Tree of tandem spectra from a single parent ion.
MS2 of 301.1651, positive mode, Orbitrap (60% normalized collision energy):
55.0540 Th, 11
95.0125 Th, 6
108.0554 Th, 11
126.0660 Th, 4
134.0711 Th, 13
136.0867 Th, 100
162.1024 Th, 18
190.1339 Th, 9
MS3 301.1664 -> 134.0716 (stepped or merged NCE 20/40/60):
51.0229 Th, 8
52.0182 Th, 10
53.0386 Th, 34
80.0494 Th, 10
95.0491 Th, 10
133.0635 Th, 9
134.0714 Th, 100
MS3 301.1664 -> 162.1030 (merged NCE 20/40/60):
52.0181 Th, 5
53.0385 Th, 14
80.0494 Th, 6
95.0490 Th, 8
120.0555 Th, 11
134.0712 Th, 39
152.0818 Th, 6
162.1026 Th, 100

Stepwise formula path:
C16H21N4O2+ -(C9H13NO2)-> C7H8N3+
C16H21N4O2+ -(C7H9NO2)-> C9H12N3+
1. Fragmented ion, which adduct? [M+H]+
2. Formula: C16H20N4O2
3. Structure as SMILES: O=C(NC1CCN(c2cc(C3CC3)[nH]n2)CC1)c1ccco1
